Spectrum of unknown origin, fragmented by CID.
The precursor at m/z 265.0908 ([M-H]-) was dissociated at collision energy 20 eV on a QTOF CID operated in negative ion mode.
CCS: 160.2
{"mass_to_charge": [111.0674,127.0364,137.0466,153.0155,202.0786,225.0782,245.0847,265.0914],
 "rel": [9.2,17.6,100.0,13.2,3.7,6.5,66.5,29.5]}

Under [M-H]-, neutral M equals 265.0908 + 1.0073 = 266.0981 Da.
10 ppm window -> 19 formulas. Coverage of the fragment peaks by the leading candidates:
C12H12F2N4O +0.6 ppm, 97%
C7H18N6OS2 -1.0 ppm, 65%
C12H20F2S2 +2.4 ppm, 88%
C9H13F3N4O2 -3.7 ppm, 91%
C12H12F2N4O accounts for the largest share of fragment intensity and is selected (+0.6 ppm, RDBE 8).
Fragment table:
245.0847 C12H10FN4O-, loss of hydrogen fluoride (FH)
225.0782 C12H9N4O-, loss of F2H2
153.0155 C8H3F2O-, loss of C4H8N4
137.0466 C5H5N4O-, loss of C7H6F2
127.0364 C7H5F2-, loss of C5H6N4O
111.0674 C4H7N4-, loss of C8H4F2O
The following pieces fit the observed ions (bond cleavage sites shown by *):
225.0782 *c1cccc(CC(=O)Nc2nc(CC)n[nH]2)c1*
153.0155 *C(=O)Cc1cccc(F)c1F
137.0466 *C(=O)Nc1nc(CC)n[nH]1
127.0364 *Cc1cccc(F)c1F
Record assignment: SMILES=CCc1n[nH]c(NC(=O)Cc2cccc(F)c2F)n1; formula=C12H12F2N4O
